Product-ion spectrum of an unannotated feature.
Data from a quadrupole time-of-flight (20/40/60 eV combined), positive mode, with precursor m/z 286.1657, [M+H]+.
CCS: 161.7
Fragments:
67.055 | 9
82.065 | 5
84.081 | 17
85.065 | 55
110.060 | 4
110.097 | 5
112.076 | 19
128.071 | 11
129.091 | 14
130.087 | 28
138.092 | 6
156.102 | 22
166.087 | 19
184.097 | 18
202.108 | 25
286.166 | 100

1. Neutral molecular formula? C14H23NO5
2. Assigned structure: CC(OCC1CCCO1)C(=O)N1CCCC(C(=O)O)C1
3. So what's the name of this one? 1-{2-[(oxolan-2-yl)methoxy]propanoyl}piperidine-3-carboxylic acid
